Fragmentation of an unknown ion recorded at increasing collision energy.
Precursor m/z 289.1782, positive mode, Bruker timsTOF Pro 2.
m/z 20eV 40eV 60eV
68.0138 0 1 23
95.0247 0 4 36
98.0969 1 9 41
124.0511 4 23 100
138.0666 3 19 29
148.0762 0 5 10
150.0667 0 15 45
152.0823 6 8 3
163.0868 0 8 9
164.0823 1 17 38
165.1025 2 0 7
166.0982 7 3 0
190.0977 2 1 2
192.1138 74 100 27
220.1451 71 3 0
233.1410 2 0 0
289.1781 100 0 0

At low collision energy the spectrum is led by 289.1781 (C14H21N6O+); at high energy, 124.0511 (C5H6N3O+) takes over.
- Precursor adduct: [M+H]+
- What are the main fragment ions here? 220.1451 C12H18N3O+; 192.1138 C10H14N3O+; 164.0823 C8H10N3O+; 150.0667 C7H8N3O+; 138.0666 C6H8N3O+; 124.0511 C5H6N3O+; 98.0969 C6H12N+; 95.0247 C4H3N2O+
- What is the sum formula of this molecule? C14H20N6O
- What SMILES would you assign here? CCOc1cc(N2CCC(Cn3ccnn3)CC2)ncn1
